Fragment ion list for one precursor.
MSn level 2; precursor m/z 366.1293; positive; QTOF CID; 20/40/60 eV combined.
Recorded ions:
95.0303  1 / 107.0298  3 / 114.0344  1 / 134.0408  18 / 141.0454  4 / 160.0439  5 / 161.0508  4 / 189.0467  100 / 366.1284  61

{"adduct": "[M+H]+", "formula": "C17H20FN3O3S", "rdbe": "9", "groups": "amide, benzene ring, piperidine, pyrazole, aryl fluoride", "smiles": "CS(=O)(=O)CC1CCCN(C(=O)c2ccn(-c3ccc(F)cc3)n2)C1"}
